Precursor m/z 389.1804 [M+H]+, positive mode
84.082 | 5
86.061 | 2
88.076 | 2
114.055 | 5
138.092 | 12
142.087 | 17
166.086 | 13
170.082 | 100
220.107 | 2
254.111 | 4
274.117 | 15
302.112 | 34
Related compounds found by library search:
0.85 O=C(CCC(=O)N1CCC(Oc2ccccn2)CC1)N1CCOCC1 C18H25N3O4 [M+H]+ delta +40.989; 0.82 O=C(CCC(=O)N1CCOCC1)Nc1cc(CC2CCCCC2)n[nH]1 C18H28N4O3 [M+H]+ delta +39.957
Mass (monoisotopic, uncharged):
388.1722
Formulas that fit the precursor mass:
C20H25FN4OS (-0.5 ppm), C24H30Cl2 (+1.7 ppm), C17H23F3N4O3 (+2.3 ppm), C16H31Cl2FN2O3 (+9.1 ppm); 102 CHNOPSFCl formulas within 10 ppm
Write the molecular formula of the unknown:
C17H23F3N4O3
Peak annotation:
302.112 C13H15F3N3O2+, 170.082 C8H12NO3+, 142.087 C7H12NO2+
Note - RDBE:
7
Compound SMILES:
O=C(CCC(=O)N1CCCC(n2ccc(C(F)(F)F)n2)C1)N1CCOCC1
MS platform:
Bruker timsTOF Pro 2
CE:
40 eV
Collision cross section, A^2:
182.3
